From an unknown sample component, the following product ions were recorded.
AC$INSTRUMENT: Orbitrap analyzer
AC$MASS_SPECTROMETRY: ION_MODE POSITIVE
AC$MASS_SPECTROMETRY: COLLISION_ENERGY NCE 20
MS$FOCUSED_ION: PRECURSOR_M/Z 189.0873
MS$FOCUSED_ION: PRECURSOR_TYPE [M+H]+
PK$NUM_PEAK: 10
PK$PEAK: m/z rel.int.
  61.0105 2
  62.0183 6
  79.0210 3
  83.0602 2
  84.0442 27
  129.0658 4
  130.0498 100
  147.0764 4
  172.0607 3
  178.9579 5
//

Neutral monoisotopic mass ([M+H]+): 189.0873 - 1.0073 = 188.0800 Da
Unambiguously C7H12N2O4: the only formula within 5 ppm (+1.7 ppm, RDBE 3).
Annotated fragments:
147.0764 C5H11N2O3+, loss of ketene (C2H2O)
130.0498 C5H8NO3+, loss of C2H5NO
129.0658 C5H9N2O2+, loss of C2H4O2
84.0442 C4H6NO+, loss of C3H7NO3
Which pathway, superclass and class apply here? Amino acids and Peptides / Small peptides
The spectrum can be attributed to N-Acetyl-L-glutamine, C7H12N2O4, CC(=O)NC(CCC(N)=O)C(=O)O.
